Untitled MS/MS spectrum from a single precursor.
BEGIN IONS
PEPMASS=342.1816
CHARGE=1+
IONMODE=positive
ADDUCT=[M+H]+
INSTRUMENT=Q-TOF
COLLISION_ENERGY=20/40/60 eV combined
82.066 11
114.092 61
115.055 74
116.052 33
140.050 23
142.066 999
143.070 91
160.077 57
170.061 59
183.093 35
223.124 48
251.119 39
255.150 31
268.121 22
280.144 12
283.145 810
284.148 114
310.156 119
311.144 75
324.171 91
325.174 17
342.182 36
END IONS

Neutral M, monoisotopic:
341.1739
Any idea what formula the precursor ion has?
C19H24N3O3+
Give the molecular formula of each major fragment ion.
324.171 C19H22N3O2+, 310.156 C18H20N3O2+, 283.145 C17H19N2O2+, 142.066 C10H8N+, 114.092 C6H12NO+
Annotation, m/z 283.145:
C17H19N2O2+
Which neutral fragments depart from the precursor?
H2O (water) to 324.171; CH4O (methanol) to 310.156
From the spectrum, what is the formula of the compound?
C19H23N3O3
What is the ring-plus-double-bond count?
10
Groups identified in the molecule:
amide; methoxy; benzene ring; pyridine; pyrrolidine
Any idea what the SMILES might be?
CNC(=O)C1(COC)CCCN1C(=O)c1ccc2cc(C)ccc2n1
